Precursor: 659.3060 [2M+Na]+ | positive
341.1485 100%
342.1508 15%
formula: C17H22N2O4
precursor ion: C34H44N4NaO8+
instrument: Bruker timsTOF Pro 2
collision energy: stepped 20/40/60 eV
ccs: 234.2
